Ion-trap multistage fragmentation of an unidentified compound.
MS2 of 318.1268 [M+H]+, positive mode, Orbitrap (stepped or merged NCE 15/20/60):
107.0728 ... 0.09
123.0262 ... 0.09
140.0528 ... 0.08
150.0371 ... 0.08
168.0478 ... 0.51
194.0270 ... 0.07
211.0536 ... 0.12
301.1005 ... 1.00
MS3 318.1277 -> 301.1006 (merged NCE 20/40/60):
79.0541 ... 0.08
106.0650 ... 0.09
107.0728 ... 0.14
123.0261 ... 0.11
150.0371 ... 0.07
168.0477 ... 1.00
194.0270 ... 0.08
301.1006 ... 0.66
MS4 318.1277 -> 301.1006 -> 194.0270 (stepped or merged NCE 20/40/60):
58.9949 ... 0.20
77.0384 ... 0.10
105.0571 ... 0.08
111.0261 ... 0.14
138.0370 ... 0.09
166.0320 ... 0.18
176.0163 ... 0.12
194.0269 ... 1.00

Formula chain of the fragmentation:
C16H20N3O2S+ -(H3N)-> C16H17N2O2S+ -(C7H9N)-> C9H8NO2S+
formula	C16H19N3O2S
name	4-ethyl-5-methyl-2-[(4-toluidinocarbonyl)amino]thiophene-3-carboxamide
smiles	C(N)(=O)c1c(NC(=O)Nc2ccc(C)cc2)sc(C)c1CC
